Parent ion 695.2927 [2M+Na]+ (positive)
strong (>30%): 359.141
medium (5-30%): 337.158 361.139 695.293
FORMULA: C17H24N2O3S
PRECURSOR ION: C34H48N4NaO6S2+
INSTRUMENT: Bruker timsTOF Pro 2
COLLISION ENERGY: 20 eV
CCS: 256.6
